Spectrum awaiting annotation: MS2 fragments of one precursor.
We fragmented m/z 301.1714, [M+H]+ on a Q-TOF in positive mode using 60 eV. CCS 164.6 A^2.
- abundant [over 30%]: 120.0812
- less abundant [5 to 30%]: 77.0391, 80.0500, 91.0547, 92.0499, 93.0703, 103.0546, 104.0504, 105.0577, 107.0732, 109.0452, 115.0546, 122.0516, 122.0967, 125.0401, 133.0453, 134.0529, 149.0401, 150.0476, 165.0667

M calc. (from [M+H]+): 301.1714 - 1.0073 = 300.1641 Da
formula_candidates=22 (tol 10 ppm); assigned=C18H21FN2O; error=+1.1 ppm; rdbe=9
Peak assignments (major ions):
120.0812 C8H10N+, loss of C10H12FNO
109.0452 C7H6F+, loss of C11H16N2O; fluorobenzyl
107.0732 C7H9N+, loss of C11H13FNO
105.0577 C7H7N+, loss of C11H15FNO
92.0499 C6H6N+, loss of C12H16FNO
91.0547 C7H7+, loss of C11H15FN2O; benzyl/tropylium
77.0391 C6H5+, loss of C12H17FN2O; phenyl
Solution: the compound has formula C18H21FN2O and SMILES COc1ccc2c(c1F)CCC2NCc1cnc(C)cc1C.
